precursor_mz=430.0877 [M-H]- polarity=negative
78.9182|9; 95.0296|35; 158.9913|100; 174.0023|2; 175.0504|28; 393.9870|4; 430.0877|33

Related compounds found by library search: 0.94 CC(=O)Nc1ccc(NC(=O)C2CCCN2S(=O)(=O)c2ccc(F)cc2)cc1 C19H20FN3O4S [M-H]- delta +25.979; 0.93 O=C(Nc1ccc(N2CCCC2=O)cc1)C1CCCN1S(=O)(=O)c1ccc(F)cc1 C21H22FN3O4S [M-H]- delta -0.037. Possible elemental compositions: C20H18FN3O5S (-0.3 ppm), C15H25Cl2FN3O4P (+1.4 ppm), C14H19FN7O4PS (+2.1 ppm), C13H15F2N9O4S (+3.2 ppm), C19H17N3O9 (-3.5 ppm); 124 CHNOPSFCl formulas within 5 ppm. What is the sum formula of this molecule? C20H18FN3O5S. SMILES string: CN1C(=O)c2cccc(NC(=O)C3CCCN3S(=O)(=O)c3ccc(F)cc3)c2C1=O. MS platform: Orbitrap ID-X. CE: NCE 20/45/60 merged.
